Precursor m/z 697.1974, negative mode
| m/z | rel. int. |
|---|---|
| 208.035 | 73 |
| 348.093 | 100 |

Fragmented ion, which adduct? [2M-H]-. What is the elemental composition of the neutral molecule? C15H16FN5O2S. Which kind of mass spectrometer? Bruker timsTOF Pro 2. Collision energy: 40 eV. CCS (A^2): 272.4.
